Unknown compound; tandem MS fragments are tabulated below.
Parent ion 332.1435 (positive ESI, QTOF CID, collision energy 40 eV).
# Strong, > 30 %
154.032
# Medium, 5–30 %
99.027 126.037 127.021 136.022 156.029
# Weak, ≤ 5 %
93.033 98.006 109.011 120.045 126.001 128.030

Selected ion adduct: [M+H]+
Suggest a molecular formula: C17H21N3O2S
What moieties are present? amide; phenol; aniline nitrogen; benzene ring; piperazine; thiazole
Connectivity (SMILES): CC(C)c1ncsc1C(=O)N1CCN(c2ccccc2O)CC1
